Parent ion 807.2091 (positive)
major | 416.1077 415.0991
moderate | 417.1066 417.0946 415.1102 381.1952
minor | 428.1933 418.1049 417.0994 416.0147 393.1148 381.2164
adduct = [2M+Na]+
formula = C20H19ClF2N2O2
instrument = Bruker timsTOF Pro 2
collision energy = 20 eV
ccs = 269.1
